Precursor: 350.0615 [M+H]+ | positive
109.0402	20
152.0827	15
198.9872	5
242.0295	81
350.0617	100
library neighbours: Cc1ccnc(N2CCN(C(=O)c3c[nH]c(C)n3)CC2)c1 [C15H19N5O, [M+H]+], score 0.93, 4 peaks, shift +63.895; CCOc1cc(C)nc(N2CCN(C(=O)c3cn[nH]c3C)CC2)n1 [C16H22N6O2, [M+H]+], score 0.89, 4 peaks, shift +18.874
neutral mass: 349.0538
formula: C14H16BrN5O
groups: amide, pyridine, piperazine, imidazole, aryl bromide
smiles: Cc1nc(C(=O)N2CCN(c3ccc(Br)cn3)CC2)c[nH]1
instrument: Bruker timsTOF Pro 2
collision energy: 20 eV
ccs: 170.1
